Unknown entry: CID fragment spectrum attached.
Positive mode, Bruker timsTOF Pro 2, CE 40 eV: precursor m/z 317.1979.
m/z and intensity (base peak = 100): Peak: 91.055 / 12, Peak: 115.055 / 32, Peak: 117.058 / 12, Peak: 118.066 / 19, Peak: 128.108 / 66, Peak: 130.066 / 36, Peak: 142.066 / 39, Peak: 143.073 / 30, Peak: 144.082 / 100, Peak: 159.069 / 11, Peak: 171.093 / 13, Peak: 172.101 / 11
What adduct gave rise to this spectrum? [M+H]+. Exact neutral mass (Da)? 316.1899. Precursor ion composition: C17H25N4O2+. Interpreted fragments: 159.069 C8H7N4+, 128.108 C7H14NO+, 91.055 C7H7+. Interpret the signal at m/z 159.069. C8H7N4+. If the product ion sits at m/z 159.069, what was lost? C9H18O2. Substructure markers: 91.055 = benzyl/tropylium. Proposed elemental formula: C17H24N4O2. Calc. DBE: 8. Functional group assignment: methoxy, tertiary amine, benzene ring, morpholine. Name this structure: (2R,6S)-4-({1-[2-(methoxymethyl)phenyl]-1H-1,2,3-triazol-4-yl}methyl)-2,6-dimethylmorpholine. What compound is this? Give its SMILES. COCc1ccccc1-n1cc(CN2CC(C)OC(C)C2)nn1.
